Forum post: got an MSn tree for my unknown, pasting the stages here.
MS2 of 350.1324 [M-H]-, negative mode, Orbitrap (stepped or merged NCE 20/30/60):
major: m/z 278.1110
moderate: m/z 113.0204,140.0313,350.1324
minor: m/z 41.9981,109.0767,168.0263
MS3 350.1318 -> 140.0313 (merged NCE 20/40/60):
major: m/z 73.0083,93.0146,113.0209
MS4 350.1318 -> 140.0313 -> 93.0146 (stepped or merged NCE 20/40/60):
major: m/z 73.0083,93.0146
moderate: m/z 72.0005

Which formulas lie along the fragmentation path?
C17H18F2N3O3- -(C10H14N2O3)-> C7H4F2N- -(CH2FN)-> C6H2F-
{"formula": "C17H19F2N3O3", "smiles": "c1(F)cc(CN(CCC(=O)O)C(=O)c2c(C)nn(C)c2C)ccc1F"}
